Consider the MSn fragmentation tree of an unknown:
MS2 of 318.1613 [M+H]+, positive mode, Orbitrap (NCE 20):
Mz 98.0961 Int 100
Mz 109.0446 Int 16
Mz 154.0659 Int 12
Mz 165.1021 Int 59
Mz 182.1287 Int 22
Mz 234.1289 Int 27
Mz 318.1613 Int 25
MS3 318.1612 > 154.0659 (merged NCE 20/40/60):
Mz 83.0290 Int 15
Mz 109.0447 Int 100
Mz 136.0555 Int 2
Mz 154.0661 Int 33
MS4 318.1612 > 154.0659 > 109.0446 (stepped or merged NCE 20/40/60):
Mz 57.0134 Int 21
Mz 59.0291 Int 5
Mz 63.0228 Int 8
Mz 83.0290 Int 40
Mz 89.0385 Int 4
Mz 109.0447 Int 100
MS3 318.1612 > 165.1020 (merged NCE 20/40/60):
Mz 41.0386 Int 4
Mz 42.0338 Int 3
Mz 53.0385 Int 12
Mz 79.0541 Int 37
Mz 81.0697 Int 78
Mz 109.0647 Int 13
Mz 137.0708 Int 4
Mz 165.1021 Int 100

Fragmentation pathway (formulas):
C17H21FN3O2+ -(C9H12N2O)-> C8H9FNO+ -(CH3NO)-> C7H6F+
C17H21FN3O2+ -(C8H8FNO)-> C9H13N2O+
What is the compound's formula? C17H20FN3O2
2D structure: Cc1noc(C2(NC(=O)Cc3ccc(F)cc3)CCCCC2)n1
